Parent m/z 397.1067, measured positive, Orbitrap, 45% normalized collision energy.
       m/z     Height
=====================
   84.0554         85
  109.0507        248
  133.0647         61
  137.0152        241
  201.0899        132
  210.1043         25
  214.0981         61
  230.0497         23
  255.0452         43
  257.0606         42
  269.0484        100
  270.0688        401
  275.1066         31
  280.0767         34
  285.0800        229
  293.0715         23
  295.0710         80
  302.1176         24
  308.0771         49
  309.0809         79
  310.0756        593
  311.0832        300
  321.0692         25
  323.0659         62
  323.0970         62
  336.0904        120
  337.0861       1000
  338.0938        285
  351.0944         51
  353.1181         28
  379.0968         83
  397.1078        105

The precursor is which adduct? [M+H]+. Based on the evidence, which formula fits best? C20H17ClN4O3. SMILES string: COc1ccc2c(c1)C(c1ccc(Cl)cc1)=NC(CC(=O)O)c1nnc(C)n1-2. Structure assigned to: I-BET762 carboxylic acid.
